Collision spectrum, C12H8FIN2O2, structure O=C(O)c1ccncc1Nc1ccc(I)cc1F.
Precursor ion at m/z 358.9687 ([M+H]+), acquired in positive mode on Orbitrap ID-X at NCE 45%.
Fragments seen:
strong (>30%): 214.054 [C12H7FN2O+] 188.074 [C11H9FN2+]
medium (5-30%): 232.064 [C12H9FN2O2+] 220.064 186.059 [C11H7FN2+]
weak (<5%): 358.969 [C12H9FIN2O2+] 314.979 [C11H9FIN2+] 78.034 [C5H4N+]
